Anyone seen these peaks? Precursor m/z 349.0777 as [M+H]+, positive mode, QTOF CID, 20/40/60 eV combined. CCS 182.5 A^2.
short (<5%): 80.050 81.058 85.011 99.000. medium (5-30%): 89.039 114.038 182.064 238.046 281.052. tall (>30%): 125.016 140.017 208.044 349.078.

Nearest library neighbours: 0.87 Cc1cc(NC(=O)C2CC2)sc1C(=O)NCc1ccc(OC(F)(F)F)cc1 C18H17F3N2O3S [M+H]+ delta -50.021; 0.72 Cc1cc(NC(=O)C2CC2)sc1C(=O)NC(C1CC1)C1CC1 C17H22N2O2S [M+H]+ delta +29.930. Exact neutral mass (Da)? 348.0699. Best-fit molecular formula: C17H17ClN2O2S. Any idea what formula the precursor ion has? C17H18ClN2O2S+. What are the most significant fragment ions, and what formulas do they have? 208.044 C10H10NO2S+; 140.017 C6H6NOS+; 125.016 C5H5N2S+. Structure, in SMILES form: Cc1cc(NC(=O)C2CC2)sc1C(=O)NCc1ccccc1Cl.
